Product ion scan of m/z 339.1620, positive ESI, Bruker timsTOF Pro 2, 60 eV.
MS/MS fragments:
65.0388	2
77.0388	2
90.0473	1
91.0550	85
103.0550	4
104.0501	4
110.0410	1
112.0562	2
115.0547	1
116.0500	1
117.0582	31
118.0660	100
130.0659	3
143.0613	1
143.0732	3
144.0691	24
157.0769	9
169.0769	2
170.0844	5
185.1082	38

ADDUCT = [M+H]+
FORMULA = C19H19FN4O
FRAGMENTS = 170.0844 C11H10N2+
NAME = 1-(4-fluorophenyl)-3-[1-(4-phenyl-1H-imidazol-2-yl)propyl]urea
SMILES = C(=O)(Nc1ccc(F)cc1)NC(CC)c1nc(-c2ccccc2)c[nH]1
